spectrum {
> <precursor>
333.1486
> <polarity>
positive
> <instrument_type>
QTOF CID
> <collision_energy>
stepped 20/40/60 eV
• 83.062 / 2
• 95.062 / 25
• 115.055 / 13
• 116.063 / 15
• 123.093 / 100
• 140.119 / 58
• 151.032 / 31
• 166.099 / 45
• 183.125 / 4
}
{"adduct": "[M+H]+", "formula": "C17H21ClN4O", "smiles": "Cc1cc(CC(C)NC(=O)NC2CCc3c(Cl)cccc32)n[nH]1", "name": "1-(4-chloro-2,3-dihydro-1H-inden-1-yl)-3-[1-(5-methyl-1H-pyrazol-3-yl)propan-2-yl]urea"}
